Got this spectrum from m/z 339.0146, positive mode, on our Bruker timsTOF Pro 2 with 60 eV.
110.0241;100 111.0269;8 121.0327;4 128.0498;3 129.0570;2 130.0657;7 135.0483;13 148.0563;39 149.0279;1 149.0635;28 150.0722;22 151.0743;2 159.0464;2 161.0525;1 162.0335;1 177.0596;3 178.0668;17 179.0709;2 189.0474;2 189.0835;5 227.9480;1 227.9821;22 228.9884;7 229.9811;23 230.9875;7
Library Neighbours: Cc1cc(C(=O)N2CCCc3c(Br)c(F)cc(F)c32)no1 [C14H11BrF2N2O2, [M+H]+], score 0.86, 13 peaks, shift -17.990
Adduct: [M+H]+
Formula: C14H12BrFN2O2
Smiles: Cc1cc(C(=O)N2CCCc3cc(Br)cc(F)c32)no1
